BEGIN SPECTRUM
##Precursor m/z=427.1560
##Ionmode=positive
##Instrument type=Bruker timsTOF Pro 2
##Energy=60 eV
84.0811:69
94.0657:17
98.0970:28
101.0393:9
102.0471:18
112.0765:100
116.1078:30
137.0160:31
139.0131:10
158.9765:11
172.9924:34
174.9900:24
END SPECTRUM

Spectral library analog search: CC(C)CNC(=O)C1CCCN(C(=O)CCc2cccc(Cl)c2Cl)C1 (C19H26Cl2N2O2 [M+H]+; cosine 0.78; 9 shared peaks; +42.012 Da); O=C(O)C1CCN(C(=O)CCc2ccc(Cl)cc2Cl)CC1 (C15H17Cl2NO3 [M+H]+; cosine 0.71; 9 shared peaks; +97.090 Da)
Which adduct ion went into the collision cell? [M+H]+
Give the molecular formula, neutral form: C21H28Cl2N2O3
Peak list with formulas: 172.9924 C8H7Cl2+, 137.0160 C8H6Cl+, 116.1078 C6H14NO+, 112.0765 C6H10NO+, 102.0471 C8H6+, 98.0970 C6H12N+, 94.0657 C6H8N+, 84.0811 C5H10N+
Diagnostic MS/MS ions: 84.0811 = tetrahydropyridinium (piperidine type)
What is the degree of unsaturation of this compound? 8
Molecular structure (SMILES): CC1CN(C(=O)C2CCN(C(=O)CCc3cccc(Cl)c3Cl)CC2)CC(C)O1
Name: 3-(2,3-dichlorophenyl)-1-[4-(2,6-dimethylmorpholine-4-carbonyl)piperidin-1-yl]propan-1-one
